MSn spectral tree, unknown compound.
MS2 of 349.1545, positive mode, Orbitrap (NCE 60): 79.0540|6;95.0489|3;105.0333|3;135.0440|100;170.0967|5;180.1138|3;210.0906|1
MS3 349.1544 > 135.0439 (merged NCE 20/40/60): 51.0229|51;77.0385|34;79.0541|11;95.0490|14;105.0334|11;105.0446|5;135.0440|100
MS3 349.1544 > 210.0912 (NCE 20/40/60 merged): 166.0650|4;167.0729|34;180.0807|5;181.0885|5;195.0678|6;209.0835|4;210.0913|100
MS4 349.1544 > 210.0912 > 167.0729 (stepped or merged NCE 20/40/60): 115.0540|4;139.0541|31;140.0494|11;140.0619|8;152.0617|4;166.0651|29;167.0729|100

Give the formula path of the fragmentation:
C21H21N2O3+ -(C13H14N2O)-> C8H7O2+
C21H21N2O3+ -(C7H9NO2)-> C14H12NO+ -(C2H3O)-> C12H9N+
Q: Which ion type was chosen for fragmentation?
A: [M+H]+
Q: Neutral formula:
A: C21H20N2O3
Q: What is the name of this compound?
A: N-[(2H-1,3-BENZODIOXOL-5-YL)METHYL]-2-[1-(4-METHYLPHENYL)-1H-PYRROL-2-YL]ACETAMIDE
Q: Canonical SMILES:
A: Cc1ccc(-n2cccc2CC(=O)NCc2ccc3c(c2)OCO3)cc1
